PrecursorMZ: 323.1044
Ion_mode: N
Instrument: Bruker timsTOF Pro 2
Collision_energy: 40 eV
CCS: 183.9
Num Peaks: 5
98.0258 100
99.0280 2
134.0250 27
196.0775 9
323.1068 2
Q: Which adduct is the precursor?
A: [M-H]-
Q: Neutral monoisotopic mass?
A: 324.1110
Q: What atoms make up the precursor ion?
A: C18H15N2O4-
Q: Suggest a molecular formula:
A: C18H16N2O4
Q: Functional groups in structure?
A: amide, imide, phenol, benzene ring
Q: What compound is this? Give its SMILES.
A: c1(NC(=O)c2ccc(CN3C(=O)CCC3=O)cc2)ccccc1O
